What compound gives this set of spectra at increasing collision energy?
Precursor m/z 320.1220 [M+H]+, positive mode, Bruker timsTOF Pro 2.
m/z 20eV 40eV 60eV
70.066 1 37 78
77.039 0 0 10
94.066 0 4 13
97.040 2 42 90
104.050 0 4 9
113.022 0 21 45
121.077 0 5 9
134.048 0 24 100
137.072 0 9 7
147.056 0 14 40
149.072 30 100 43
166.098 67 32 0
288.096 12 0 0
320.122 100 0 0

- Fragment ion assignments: 288.096 C12H13F3N3O2+; 113.022 C3H4F3O+; 94.066 C6H8N+; 70.066 C4H8N+
- Which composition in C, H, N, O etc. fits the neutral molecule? C13H16F3N3O3
- Top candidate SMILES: C(C(=O)N1CCCC1c1ccc(O)nn1)C(OC)C(F)(F)F
- Which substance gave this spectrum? 4,4,4-trifluoro-1-[2-(6-hydroxypyridazin-3-yl)pyrrolidin-1-yl]-3-methoxybutan-1-one
